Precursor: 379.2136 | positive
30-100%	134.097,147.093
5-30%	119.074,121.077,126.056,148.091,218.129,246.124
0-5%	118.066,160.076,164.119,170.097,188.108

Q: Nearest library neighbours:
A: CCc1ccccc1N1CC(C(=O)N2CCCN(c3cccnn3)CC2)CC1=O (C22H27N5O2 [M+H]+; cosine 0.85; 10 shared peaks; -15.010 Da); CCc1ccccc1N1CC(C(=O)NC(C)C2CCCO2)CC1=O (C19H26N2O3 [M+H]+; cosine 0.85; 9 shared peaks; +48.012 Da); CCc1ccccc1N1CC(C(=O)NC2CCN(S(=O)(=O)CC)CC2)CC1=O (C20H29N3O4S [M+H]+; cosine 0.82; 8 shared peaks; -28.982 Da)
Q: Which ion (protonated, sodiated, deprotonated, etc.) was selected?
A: [M+H]+
Q: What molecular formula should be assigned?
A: C22H26N4O2
Q: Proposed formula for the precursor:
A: C22H27N4O2+
Q: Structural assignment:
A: CCc1ccccc1N1CC(C(=O)N2CCN(c3ccccn3)CC2)CC1=O
Q: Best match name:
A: 1-(2-ethylphenyl)-4-[4-(pyridin-2-yl)piperazine-1-carbonyl]pyrrolidin-2-one
Q: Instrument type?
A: Bruker timsTOF Pro 2
Q: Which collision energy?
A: 40 eV
Q: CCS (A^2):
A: 183.0
